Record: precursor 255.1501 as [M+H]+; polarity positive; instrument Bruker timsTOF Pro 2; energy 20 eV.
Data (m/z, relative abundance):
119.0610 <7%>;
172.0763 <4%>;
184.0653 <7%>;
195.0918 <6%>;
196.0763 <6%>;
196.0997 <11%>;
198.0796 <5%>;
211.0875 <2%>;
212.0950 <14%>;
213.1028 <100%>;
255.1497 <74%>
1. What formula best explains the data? C16H18N2O
2. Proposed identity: 2-{1-[4-(propan-2-yloxy)phenyl]prop-1-en-2-yl}pyrazine
3. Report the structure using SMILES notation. CC(=Cc1ccc(OC(C)C)cc1)c1cnccn1
